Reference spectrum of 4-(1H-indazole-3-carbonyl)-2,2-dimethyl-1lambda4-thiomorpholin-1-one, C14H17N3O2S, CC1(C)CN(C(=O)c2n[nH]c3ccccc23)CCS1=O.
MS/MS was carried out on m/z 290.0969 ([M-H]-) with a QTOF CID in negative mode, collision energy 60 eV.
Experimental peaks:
| m/z | rel. int. | ion |
|---|---|---|
| 72.999 | 3 | C2H3NS- |
| 88.032 | 10 |  |
| 116.027 | 13 |  |
| 117.046 | 100 | C7H5N2- |
| 184.049 | 2 |  |
